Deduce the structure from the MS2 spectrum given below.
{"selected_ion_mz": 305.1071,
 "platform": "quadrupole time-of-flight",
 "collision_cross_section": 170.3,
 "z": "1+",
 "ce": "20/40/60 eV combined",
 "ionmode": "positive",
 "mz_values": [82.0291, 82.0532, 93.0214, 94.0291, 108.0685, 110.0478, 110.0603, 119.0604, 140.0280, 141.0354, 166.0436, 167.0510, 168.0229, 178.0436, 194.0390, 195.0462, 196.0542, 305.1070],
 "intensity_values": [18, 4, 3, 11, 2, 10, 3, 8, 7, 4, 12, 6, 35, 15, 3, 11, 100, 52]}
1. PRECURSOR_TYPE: [M+H]+
2. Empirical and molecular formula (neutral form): C14H16N4O2S
3. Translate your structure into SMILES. CCc1nocc1CSc1nnc(-c2ccco2)n1CC
4. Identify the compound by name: 4-ethyl-3-{[(3-ethyl-1,2-oxazol-4-yl)methyl]sulfanyl}-5-(furan-2-yl)-4H-1,2,4-triazole
